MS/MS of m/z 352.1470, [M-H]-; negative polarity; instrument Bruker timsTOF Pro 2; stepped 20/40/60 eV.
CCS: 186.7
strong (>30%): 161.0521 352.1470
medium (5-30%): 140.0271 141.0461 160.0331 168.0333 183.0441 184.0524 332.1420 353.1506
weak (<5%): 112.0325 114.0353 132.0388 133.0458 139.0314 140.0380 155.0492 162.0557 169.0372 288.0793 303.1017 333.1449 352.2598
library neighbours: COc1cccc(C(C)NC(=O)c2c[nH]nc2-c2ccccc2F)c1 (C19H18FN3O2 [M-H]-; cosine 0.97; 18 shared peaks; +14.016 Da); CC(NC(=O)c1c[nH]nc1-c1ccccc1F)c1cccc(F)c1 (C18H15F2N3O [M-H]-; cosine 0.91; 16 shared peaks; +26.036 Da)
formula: C20H20FN3O2
precursor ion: C20H19FN3O2-
smiles: CCOc1cccc(C(C)NC(=O)c2c[nH]nc2-c2ccccc2F)c1
